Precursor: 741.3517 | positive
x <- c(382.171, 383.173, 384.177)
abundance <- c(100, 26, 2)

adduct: [2M+Na]+
formula: C20H23F2N3O
precursor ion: C40H46F4N6NaO2+
fragments: 382.171 C20H23F2N3NaO+
instrument: Bruker timsTOF Pro 2
collision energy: stepped 20/40/60 eV
ccs: 252.6
